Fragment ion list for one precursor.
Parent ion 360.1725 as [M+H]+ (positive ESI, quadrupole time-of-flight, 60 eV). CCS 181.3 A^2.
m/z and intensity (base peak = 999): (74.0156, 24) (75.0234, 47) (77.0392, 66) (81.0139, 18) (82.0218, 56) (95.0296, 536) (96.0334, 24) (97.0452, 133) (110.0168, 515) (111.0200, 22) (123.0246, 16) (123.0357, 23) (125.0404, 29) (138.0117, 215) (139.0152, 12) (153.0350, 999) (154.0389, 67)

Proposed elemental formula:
C19H22FN3O3
Proposed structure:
C(C)c1nnc(C23CCCC2CN(C(=O)c2cc(F)ccc2OC)C3)o1
